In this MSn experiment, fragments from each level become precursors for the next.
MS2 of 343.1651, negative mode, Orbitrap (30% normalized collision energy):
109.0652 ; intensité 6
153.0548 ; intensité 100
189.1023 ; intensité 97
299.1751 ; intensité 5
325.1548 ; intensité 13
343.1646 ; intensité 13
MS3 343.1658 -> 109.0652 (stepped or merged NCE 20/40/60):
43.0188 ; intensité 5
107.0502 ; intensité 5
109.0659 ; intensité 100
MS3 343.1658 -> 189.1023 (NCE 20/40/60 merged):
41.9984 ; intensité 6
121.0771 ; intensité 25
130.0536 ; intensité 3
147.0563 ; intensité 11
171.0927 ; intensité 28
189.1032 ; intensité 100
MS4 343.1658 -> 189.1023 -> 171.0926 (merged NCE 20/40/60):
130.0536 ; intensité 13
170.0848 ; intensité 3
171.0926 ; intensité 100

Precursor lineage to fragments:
C19H23N2O4- -(C12H14N2O3)-> C7H9O-
C19H23N2O4- -(C8H10O3)-> C11H13N2O- -(H2O)-> C11H11N2-
{"adduct": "[M-H]-", "formula": "C19H24N2O4", "name": "2-[({3-[(cyclopropylcarbonyl)amino]-2-methylphenyl}amino)carbonyl]cyclohexanecarboxylic acid", "smiles": "Cc1c(NC(=O)C2CC2)cccc1NC(=O)C1CCCCC1C(=O)O"}
